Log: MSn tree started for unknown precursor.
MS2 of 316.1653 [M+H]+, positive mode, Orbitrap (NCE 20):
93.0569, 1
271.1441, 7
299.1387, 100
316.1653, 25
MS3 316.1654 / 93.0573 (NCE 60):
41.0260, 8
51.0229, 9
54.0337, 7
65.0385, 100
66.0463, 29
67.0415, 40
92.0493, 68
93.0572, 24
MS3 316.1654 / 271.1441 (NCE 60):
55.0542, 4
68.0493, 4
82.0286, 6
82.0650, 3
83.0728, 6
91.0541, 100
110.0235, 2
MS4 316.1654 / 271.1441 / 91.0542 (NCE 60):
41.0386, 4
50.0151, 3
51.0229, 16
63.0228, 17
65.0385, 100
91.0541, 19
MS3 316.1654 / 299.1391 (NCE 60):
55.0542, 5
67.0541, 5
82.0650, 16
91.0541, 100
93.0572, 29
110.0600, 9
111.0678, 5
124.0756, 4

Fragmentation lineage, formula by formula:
C17H22N3O3+, minus C11H15N2O3 gives C6H7N+
C17H22N3O3+, minus CH3NO gives C16H19N2O2+, minus C9H12N2O2 gives C7H7+
C17H22N3O3+, minus H3N gives C17H19N2O3+
Neutral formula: C17H21N3O3. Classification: Carboxylic acids and derivatives / Amino acids, peptides, and analogues. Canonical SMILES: NC(=O)C1CCN(C2CC(=O)N(Cc3ccccc3)C2=O)CC1. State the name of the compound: 1-(1-benzyl-2,5-dioxopyrrolidin-3-yl)piperidine-4-carboxamide.
